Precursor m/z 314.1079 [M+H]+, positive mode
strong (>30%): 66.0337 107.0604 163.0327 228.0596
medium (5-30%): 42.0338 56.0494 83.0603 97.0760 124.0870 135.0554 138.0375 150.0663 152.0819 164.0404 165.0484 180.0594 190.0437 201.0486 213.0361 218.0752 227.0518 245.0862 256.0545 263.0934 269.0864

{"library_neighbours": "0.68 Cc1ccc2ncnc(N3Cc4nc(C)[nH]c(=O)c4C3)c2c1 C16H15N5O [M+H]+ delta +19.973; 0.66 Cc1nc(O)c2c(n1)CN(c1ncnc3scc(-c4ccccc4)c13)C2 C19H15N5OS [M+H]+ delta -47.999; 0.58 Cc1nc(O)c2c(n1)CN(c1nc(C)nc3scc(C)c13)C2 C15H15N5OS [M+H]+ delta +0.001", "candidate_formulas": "C15H15N5OS (+2.9 ppm), C14H20ClN3OS (-3.0 ppm), C13H17FN3O3P (+4.7 ppm); 22 CHNOPSFCl formulas within 5 ppm", "formula": "C15H15N5OS", "fragments": "190.0437 C9H8N3S+; 180.0594 C8H10N3S+; 165.0484 C8H9N2S+; 163.0327 C8H7N2S+; 152.0819 C7H10N3O+; 124.0870 C6H10N3+; 107.0604 C6H7N2+; 83.0603 C4H7N2+", "groups": "thiophene, pyrimidine", "smiles": "Cc1nc2c(c(=O)[nH]1)CN(c1ncnc3sc(C)c(C)c13)C2", "instrument": "Orbitrap ID-X", "collision_energy": "NCE 60"}
